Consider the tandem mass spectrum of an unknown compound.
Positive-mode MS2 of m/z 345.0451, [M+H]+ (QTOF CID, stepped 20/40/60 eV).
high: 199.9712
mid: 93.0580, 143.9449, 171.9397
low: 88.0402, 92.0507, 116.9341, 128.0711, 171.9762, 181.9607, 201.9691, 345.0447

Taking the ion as [M+H]+, the neutral mass is 345.0451 - 1.0073 = 344.0378 Da.
Allowing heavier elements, C13H17BrN2O4 fits at +1.9 ppm (RDBE 6).
Top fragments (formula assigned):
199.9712 C7H7BrNO+, loss of C6H11NO3
171.9397 C5H3BrNO+, loss of C8H15NO3
143.9449 C4H3BrN+, loss of C9H15NO4
128.0711 C6H10NO2+, loss of C7H8BrNO2
93.0580 C6H7N+, loss of C7H11BrNO4
Note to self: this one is CCn1cc(Br)cc1C(=O)N1CCOC(CC(=O)O)C1, C13H17BrN2O4.
This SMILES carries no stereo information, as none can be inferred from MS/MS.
